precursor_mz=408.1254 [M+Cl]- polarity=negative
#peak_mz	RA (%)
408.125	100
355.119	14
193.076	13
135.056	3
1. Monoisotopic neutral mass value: 373.1557
2. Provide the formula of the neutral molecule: C20H24ClN3O2
3. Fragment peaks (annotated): 193.076 C13H9N2-, 135.056 C7H7N2O-
4. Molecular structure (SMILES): CNC(=O)C1CCCN(C(=O)NC(C)c2ccc(Cl)c3ccccc23)C1
5. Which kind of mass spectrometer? Orbitrap ID-X
6. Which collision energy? merged NCE 15/20/60
